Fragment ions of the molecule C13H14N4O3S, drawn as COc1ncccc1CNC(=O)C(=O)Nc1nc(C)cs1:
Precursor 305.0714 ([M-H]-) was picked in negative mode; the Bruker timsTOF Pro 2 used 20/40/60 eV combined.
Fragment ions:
30-100%: 113.019 [C4H5N2S-] / 305.073 [C13H13N4O3S-]. 5-30%: 112.013 / 234.069. 0-5%: 112.009 / 202.046.
